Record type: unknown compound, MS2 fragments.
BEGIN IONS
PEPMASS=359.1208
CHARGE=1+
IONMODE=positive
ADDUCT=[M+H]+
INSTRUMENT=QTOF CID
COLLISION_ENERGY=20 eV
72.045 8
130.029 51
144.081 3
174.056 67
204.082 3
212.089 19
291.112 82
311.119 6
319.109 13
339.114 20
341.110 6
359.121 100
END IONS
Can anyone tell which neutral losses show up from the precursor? FH (hydrogen fluoride) to 339.114. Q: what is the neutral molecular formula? C19H16F2N2O3. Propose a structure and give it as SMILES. N#Cc1cccc(C(=O)N2CCOC(c3cccc(OC(F)F)c3)C2)c1.
